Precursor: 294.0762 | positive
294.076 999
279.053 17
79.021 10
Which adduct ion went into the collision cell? [M+H]+
Molecular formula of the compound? C17H11NO4
Q: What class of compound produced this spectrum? Alkaloids and derivatives / Aristolactams
Q: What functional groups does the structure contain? lactam; methoxy; benzene ring
Compound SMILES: COc1cccc2c1cc1c3c(cc4c(c32)OCO4)C(=O)N1
Name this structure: Aristololactam
Instrument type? Orbitrap ID-X
Collision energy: NCE 20
